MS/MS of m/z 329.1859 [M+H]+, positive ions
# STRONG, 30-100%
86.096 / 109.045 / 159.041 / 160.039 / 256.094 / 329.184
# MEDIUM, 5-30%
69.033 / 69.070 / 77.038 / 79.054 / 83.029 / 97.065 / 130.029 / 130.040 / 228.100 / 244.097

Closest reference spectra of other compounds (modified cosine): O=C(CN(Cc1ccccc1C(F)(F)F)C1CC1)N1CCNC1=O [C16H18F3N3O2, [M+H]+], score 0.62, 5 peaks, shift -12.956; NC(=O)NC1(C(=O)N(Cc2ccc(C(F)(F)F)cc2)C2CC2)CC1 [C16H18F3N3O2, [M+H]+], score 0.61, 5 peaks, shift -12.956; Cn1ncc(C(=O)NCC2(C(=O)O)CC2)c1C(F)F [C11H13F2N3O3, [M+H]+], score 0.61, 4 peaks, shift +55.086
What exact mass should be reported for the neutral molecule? 328.1787
Formula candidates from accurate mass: C19H24N2O3 (-0.2 ppm), C17H26F2N2S (+0.4 ppm), C9H22F2N8O3 (+1.0 ppm), C14H25ClN6O (+2.4 ppm), C14H27F3N2OS (-3.0 ppm); 17 CHNOPSFCl formulas within 5 ppm
Best-fit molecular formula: C19H24N2O3
Identify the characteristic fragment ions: 77.038 = phenyl
SMILES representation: O=C(CCCCCN1C(=O)c2ccccc2C1=O)NC1CCCC1
Instrument: Orbitrap ID-X, MSn scans merged into one pseudo-MS2
CE: NCE 20/30/40/45/60 merged
